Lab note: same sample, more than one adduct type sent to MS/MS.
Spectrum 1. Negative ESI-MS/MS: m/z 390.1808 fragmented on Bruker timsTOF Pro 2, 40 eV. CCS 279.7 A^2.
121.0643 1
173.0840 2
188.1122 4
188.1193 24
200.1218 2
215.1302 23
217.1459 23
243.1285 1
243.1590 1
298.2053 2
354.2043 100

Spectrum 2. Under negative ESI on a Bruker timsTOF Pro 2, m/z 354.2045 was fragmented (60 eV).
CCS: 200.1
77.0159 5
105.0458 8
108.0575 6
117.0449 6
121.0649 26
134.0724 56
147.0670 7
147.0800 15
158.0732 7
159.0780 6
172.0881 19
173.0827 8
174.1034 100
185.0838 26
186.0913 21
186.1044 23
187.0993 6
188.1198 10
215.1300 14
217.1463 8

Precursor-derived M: 355.2114 from 390.1808 as [M+Cl]-, 355.2118 from 354.2045 as [M-H]-.
Formula	C18H25N7O
Fragments	from the [M+Cl]- precursor, 354.2043 C18H24N7O-, 217.1459 C12H17N4-, 215.1302 C12H15N4-, 188.1193 C11H14N3-
Smiles	CCn1nnc(C)c1C(=O)N1CC(c2nc(C3CC3)n[nH]2)C(C2CC2)C1
